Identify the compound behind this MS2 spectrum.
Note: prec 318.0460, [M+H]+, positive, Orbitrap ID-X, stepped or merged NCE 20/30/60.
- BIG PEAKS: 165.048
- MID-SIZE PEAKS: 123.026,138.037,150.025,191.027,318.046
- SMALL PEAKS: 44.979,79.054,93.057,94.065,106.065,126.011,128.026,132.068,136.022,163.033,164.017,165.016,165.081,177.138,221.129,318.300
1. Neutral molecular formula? C15H12ClN3OS
2. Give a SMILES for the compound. c12cccc(C)c1nc(NC(=O)Nc1ccc(Cl)cc1)s2
3. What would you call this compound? N-(4-chlorophenyl)-N'-(4-methyl-1,3-benzothiazol-2-yl)urea
